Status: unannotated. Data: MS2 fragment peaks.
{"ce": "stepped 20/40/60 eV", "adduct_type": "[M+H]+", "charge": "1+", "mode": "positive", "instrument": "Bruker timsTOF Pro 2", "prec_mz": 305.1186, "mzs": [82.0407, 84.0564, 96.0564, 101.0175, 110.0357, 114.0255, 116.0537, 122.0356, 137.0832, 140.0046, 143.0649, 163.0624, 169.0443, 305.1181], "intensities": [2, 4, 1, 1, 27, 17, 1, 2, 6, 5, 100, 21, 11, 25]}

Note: [M+H]+ assumed; M = 305.1186 - 1.0073 = 304.1113 Da.
49 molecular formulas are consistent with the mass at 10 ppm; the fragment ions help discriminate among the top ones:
C10H17FN6O2S -1.5 ppm, 100%
C13H16N6OS +2.3 ppm, 100%
C12H20N2O5S +6.7 ppm, 100%
C12H20N2O5S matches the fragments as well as C13H16N6OS; still, the formula is C13H16N6OS (+2.3 ppm, RDBE 9).
Which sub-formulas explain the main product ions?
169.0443 C7H9N2OS+, loss of C6H8N4
163.0624 C7H7N4O+, loss of C6H10N2S
143.0649 C6H11N2S+, loss of C7H6N4O
137.0832 C6H9N4+, loss of C7H8N2OS
114.0255 C4H6N2S+, loss of C9H11N4O
110.0357 C4H4N3O+, loss of C9H13N3S
84.0564 C3H6N3+, loss of C10H11N3OS
Which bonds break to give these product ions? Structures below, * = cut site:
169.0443 *C(=O)Nc1nc(CCC)cs1
163.0624 *C(=O)Nc1ccn(CCC#N)n1
143.0649 *Nc1nc(CCC)cs1
137.0832 *Nc1ccn(CCC#N)n1
Formula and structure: C13H16N6OS; CCCc1csc(NC(=O)Nc2ccn(CCC#N)n2)n1
